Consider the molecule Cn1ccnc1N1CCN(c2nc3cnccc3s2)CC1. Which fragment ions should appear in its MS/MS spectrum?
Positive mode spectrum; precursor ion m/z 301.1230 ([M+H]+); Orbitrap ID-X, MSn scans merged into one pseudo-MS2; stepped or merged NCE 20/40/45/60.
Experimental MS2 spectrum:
strong (>30%): 124.087 [C6H10N3+] 301.123 [C14H17N6S+]
medium (5-30%): 150.103 [C8H12N3+] 151.032 178.043 [C8H8N3S+] 204.059 [C10H10N3S+]
weak (<5%): 56.049 [C3H6N+] 83.060 [C4H7N2+] 98.006 110.006 122.071 [C6H8N3+] 137.017 [C6H5N2S+]
